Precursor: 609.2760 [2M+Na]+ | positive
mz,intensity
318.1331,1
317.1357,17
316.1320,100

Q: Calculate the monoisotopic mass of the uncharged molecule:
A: 293.1427
Q: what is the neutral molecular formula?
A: C16H20FNO3
Q: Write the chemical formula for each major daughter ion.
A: 316.1320 C16H20FNNaO3+
Q: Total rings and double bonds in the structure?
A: 7
Q: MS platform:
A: Bruker timsTOF Pro 2
Q: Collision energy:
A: 40 eV
Q: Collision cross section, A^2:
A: 236.5
